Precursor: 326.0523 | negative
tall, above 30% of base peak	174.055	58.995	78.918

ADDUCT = [M-H]-
FORMULA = C14H17NO4S2
PRECURSOR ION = C14H16NO4S2-
SMILES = O=C(NCC1(O)CSCCSC1)c1ccc2c(c1)OCO2
INSTRUMENT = Orbitrap ID-X
COLLISION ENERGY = NCE 60%
